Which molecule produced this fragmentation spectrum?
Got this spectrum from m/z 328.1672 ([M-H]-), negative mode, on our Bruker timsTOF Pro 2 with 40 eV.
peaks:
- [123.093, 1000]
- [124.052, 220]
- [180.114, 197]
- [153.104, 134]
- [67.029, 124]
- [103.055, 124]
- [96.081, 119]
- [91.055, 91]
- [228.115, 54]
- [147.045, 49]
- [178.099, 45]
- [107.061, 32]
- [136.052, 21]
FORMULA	C18H23N3O3
SMILES	CN(C(=O)c1cnn(C(C)(C)C)c1)C(Cc1ccccc1)C(=O)O
NAME	2-[1-(1-tert-butyl-1H-pyrazol-4-yl)-N-methylformamido]-3-phenylpropanoic acid
